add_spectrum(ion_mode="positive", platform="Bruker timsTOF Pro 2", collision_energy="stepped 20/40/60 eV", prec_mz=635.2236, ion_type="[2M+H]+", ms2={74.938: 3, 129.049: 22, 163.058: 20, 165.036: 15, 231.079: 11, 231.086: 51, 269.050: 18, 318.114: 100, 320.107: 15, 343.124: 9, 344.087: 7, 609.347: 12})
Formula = C17H19NO3S
Smiles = CSc1ccc(C)c(C(=O)N2CCOC(c3ccco3)C2)c1
